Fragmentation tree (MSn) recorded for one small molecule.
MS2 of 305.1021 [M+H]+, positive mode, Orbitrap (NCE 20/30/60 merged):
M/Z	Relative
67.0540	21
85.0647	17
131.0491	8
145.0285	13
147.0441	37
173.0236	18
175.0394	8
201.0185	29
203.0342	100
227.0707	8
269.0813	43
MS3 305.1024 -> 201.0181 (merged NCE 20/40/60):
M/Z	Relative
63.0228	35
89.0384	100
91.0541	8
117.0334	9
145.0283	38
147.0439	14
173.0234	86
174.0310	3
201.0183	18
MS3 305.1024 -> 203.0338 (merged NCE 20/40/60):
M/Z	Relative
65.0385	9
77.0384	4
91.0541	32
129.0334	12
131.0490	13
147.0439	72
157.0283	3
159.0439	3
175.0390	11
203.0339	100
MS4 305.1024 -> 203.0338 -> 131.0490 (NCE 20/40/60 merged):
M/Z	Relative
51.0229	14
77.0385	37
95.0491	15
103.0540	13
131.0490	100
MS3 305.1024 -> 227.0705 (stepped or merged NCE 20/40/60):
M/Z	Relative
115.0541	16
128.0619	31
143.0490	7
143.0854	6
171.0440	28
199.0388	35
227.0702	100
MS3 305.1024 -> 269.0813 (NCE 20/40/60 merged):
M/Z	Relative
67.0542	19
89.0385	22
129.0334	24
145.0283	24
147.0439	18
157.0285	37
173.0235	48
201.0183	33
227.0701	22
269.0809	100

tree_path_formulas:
C16H17O6+ -(C5H12O2)-> C11H5O4+
C16H17O6+ -(C5H10O2)-> C11H7O4+
C16H17O6+ -(C2H6O3)-> C14H11O3+
C16H17O6+ -(H4O2)-> C16H13O4+
{"formula": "C16H16O6", "np_class": "Shikimates and Phenylpropanoids > Coumarins > Furocoumarins", "smiles": "CC(C)(O)C(O)COc1c2occc2cc2ccc(=O)oc12", "name": "Heraclenol"}
